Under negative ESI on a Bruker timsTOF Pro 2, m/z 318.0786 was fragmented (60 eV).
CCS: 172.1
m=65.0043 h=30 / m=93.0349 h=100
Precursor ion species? [M-H]-. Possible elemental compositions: C8H16ClF2N5O4 (0.0 ppm), C16H14FNO5 (+0.9 ppm), C10H16F3NO7 (-6.3 ppm), C14H11F2N5O2 (-6.9 ppm), C9H17N7O2S2 (-8.3 ppm); 67 CHNOPSFCl formulas within 10 ppm. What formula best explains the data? C16H14FNO5. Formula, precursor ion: C16H13FNO5-. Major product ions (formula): 93.0349 C6H5O-. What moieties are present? carboxylic acid; amide; benzene ring; pyrrolidine; furan. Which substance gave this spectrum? 3-fluoro-1-(5-phenoxyfuran-2-carbonyl)pyrrolidine-3-carboxylic acid. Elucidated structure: O=C(c1ccc(Oc2ccccc2)o1)N1CCC(F)(C(=O)O)C1.
